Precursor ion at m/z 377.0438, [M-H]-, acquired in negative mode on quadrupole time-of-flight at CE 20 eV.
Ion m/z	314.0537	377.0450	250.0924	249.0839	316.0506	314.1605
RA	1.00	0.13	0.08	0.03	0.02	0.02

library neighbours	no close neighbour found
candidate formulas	C17H15FN2O3S2 (+0.7 ppm), C16H15Cl2F3N2O (-0.7 ppm), C12H22Cl2FN2O2PS (+2.7 ppm), C13H13ClF2N4O5 (-8.4 ppm); 192 CHNOPSFCl formulas within 10 ppm
formula	C17H15FN2O3S2
smiles	CS(=O)Cc1cccc(NS(=O)(=O)c2ccc(F)c3ncccc23)c1
